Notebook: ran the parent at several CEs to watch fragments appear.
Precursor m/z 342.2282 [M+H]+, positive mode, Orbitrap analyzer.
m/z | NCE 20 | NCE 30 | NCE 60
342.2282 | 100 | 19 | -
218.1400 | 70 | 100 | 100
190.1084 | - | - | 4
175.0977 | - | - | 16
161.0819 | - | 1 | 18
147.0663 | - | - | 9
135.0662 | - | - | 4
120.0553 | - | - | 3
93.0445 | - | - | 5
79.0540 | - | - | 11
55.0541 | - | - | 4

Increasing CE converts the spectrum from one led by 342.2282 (C19H28N5O+) to one led by 218.1400 (C11H16N5+).
Anyone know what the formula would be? C19H27N5O
Which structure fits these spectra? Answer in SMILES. O=C(CCC1CCCC1)N1CCCN(c2nnc3ccccn23)CC1
What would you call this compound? 3-CYCLOPENTYL-1-(4-{[1,2,4]TRIAZOLO[4,3-A]PYRIDIN-3-YL}-1,4-DIAZEPAN-1-YL)PROPAN-1-ONE
